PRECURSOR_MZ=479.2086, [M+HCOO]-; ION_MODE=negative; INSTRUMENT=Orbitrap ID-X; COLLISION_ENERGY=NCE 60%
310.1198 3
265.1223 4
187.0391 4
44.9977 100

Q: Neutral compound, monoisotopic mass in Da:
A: 434.2105
Q: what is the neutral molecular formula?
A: C24H31FO6
Q: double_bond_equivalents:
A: 9
Q: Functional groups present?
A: ketone; alcohol; steroid-type tetracycle
Q: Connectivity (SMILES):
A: CC1(C)OC2CC3C4CCC5=CC(=O)C=CC5(C)C4(F)C(O)CC3(C)C2(C(=O)CO)O1
Q: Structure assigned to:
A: Triamcinolone acetonide
